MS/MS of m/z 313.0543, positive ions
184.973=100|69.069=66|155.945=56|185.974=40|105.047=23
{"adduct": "[M+H]+", "neutral_mass": "312.0473", "formula": "C13H17BrN2O2", "fragments": "184.973 C6H6BrN2+, 155.945 C5H3BrN+, 69.069 C5H9+", "rdbe": "6", "smiles": "CC(=O)N(CC1CCOCC1)c1ccc(Br)cn1", "name": "N-(5-bromopyridin-2-yl)-N-[(oxan-4-yl)methyl]acetamide", "instrument": "Bruker timsTOF Pro 2", "collision_energy": "60 eV", "ccs": "162.7"}
